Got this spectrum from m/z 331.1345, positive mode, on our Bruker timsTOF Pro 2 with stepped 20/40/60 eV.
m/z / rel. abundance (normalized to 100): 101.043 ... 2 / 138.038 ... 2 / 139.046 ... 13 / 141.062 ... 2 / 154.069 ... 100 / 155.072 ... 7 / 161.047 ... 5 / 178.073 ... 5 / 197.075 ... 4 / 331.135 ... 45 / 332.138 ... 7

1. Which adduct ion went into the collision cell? [M+H]+
2. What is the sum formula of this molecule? C15H18N6OS
3. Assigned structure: CCc1nc(CCNC(=O)c2nc3nccc(C)n3n2)sc1C
